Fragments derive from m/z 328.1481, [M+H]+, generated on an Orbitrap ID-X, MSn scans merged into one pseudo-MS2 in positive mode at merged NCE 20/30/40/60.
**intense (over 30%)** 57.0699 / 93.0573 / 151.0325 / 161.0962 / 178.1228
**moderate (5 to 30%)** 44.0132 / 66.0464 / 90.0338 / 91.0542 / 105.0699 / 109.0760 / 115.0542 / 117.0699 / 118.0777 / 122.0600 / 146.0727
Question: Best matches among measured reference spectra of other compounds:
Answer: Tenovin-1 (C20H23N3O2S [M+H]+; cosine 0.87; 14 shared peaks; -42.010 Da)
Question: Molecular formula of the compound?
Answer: C18H21N3OS
Question: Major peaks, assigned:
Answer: 178.1228 C11H16NO+; 161.0962 C11H13O+; 151.0325 C7H7N2S+; 93.0573 C6H7N+; 57.0699 C4H9+
Question: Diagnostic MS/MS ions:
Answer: 57.0699 = butyl cation
Question: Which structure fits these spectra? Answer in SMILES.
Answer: CC(C)(C)c1ccc(C(=O)NC(=S)Nc2ccc(N)cc2)cc1
Question: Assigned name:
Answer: Tenovin-3
